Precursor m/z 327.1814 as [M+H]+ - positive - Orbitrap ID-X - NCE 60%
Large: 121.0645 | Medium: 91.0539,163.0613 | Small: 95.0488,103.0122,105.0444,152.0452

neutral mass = 326.1743
precursor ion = C18H23N4O2+
fragments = 163.0613 C7H7N4O+, 121.0645 C8H9O+, 91.0539 C7H7+
diagnostic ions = 91.0539 = benzyl/tropylium
formula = C18H22N4O2
rdbe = 10
groups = methoxy; benzene ring; pyrazole
smiles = COc1cccc(Cn2nc(C)c3cnn(C(C)(C)C)c3c2=O)c1
